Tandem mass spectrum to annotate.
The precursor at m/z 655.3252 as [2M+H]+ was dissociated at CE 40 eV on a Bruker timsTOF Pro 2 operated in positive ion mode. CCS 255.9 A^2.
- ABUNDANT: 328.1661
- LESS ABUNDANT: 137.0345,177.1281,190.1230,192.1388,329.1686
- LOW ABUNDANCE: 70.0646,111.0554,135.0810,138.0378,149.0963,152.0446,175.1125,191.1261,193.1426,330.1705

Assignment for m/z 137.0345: C6H5N2O2+. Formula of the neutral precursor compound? C18H21N3O3. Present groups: amide, benzene ring, pyrrolidine, pyrimidine. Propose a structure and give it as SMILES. CCOc1ccc(C2CCCN2C(=O)Cn2cccnc2=O)cc1.
